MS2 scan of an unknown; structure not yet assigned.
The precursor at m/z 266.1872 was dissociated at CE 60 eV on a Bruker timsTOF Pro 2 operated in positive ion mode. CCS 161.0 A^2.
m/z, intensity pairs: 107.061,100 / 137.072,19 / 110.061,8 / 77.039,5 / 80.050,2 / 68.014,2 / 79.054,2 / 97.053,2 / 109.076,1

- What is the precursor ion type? [M+H]+
- Deduce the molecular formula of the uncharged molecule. C14H23N3O2
- Structure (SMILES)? CN(CCC1CCCO1)Cc1n[nH]c2c1COCC2
